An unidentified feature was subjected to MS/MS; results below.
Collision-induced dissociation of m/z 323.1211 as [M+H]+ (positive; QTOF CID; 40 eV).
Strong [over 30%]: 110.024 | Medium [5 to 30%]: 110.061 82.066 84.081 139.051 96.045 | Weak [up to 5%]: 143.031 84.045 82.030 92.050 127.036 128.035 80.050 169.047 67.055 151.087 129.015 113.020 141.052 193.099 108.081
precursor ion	C16H17F2N2O3+
fragments	143.031 C7H5F2O+; 84.081 C5H10N+; 82.066 C5H8N+
formula	C16H16F2N2O3
groups	amide; benzene ring; piperidine; aryl fluoride
smiles	Cc1cc(C(=O)N2CCC(Oc3ccc(F)cc3F)CC2)no1
name	4-(2,4-difluorophenoxy)-1-(5-methyl-1,2-oxazole-3-carbonyl)piperidine
